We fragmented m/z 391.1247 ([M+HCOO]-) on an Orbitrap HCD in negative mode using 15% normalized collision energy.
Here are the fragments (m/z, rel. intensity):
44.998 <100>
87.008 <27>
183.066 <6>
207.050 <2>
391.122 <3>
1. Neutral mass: 346.1264
2. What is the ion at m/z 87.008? C3H3O3-
3. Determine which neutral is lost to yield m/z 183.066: C7H12O7
4. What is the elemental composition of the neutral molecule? C15H22O9
5. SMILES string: COc1cc(COC2OC(CO)C(O)C(O)C2O)cc(OC)c1O
